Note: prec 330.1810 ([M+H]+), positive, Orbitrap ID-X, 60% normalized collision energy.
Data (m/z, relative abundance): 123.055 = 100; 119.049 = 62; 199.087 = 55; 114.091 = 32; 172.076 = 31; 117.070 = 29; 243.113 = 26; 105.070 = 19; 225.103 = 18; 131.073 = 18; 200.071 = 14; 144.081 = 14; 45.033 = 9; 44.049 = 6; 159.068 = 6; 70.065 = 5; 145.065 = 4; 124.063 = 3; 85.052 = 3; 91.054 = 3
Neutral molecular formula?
C18H23N3O3
Structure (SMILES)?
Cc1ccc(-c2cc(CC(=O)NCCN3CCOCC3)no2)cc1
